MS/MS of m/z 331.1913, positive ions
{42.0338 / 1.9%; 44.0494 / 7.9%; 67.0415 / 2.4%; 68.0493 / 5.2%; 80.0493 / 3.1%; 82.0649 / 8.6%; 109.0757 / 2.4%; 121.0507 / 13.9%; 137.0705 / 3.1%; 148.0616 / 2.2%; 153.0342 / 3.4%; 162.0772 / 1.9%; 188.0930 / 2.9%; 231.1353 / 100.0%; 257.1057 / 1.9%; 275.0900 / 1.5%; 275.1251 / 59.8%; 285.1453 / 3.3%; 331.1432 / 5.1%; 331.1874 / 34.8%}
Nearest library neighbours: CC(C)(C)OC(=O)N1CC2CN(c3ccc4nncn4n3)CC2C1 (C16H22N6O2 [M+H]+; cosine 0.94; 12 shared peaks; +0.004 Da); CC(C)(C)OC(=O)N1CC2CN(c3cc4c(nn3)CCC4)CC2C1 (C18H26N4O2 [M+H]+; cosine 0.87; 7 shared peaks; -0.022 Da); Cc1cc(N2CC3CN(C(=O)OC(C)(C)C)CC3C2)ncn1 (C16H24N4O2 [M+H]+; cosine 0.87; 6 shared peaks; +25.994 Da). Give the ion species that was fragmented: [M+H]+. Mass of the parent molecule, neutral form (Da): 330.1844. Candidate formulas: C15H29F3O2S (0.0 ppm), C21H22N4 (-1.3 ppm), C14H28F2O6 (-4.2 ppm); 17 CHNOPSFCl formulas within 5 ppm. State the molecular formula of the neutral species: C21H22N4. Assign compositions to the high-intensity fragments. 82.0649 C5H8N+, 80.0493 C5H6N+, 68.0493 C4H6N+, 44.0494 C2H6N+. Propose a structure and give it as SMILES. Cc1nc2ccccc2nc1N1CC2CN(c3ccccc3)CC2C1. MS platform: Orbitrap ID-X, MSn scans merged into one pseudo-MS2. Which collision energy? merged NCE 20/30/40/60.
